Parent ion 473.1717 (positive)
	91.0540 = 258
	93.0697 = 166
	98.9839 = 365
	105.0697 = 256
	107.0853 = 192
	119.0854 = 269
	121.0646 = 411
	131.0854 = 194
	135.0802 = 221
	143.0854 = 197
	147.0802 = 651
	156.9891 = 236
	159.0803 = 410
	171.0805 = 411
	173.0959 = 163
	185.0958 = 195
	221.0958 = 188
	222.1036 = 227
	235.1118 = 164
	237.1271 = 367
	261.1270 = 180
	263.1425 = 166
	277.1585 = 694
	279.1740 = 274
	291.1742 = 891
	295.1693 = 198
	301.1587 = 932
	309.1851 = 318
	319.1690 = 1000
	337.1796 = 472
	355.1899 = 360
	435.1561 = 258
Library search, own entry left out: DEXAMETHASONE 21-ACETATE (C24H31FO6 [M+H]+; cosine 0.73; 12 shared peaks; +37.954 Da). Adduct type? [M+H]+. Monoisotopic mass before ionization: 472.1662. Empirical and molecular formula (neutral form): C22H30FO8P. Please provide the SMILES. O=P(O)(O)OCC(=O)C1(O)C(C)CC2C3CCC4=CC(=O)C=CC4(C)C3(F)C(O)CC21C. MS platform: Orbitrap ID-X. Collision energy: merged NCE 15/20/60.
